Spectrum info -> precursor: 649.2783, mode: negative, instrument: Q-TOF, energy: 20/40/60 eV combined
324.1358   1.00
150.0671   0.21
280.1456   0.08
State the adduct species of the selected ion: [2M-H]-
What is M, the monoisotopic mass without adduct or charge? 325.1426
Write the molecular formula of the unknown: C18H19N3O3
Fragment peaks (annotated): 324.1358 C18H18N3O3-, 280.1456 C17H18N3O-, 150.0671 C7H8N3O-
Functional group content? carboxylic acid, amide, benzene ring, pyrazole
Annotation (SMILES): O=C(O)C1CC1C(=O)Nc1ccnn1C1CCCc2ccccc21
